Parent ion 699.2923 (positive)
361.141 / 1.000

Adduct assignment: [2M+Na]+
Molecule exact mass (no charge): 338.1510
From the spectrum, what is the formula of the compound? C16H23ClN4O2
Double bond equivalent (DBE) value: 7
Instrument: Bruker timsTOF Pro 2
CE: 60 eV
Collision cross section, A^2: 270.2
